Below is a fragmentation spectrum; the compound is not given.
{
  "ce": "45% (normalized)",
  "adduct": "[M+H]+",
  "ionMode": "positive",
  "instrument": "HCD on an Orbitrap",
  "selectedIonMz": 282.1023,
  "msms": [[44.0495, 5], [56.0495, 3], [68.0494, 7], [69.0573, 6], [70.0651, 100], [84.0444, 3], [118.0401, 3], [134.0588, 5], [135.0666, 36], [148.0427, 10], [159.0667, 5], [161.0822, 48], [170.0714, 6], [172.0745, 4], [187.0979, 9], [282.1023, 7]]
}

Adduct [M+H]+ -> M = 282.1023 - 1.0073 = 281.0950 Da
Formula: C11H15N5O2S, +1.3 ppm, RDBE 7 (one of 10 candidates at 5 ppm).
Product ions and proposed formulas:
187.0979 C10H11N4+, loss of CH5NO2S
161.0822 C8H9N4+, loss of C3H7NO2S
148.0427 C5H10NO2S+, loss of C6H6N4
135.0666 C6H7N4+, loss of C5H9NO2S
70.0651 C4H8N+, loss of C7H8N4O2S
69.0573 C4H7N+, loss of C7H9N4O2S
68.0494 C4H6N+, loss of C7H10N4O2S
Which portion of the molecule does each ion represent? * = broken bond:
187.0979 *C1CC(Nc2ncnc3[nH]ccc23)C1
148.0427 *C1CC(NS(C)(=O)=O)C1
135.0666 *Nc1ncnc2[nH]ccc12
Verdict: CS(=O)(=O)NC1CC(Nc2ncnc3[nH]ccc23)C1 (formula C11H15N5O2S).
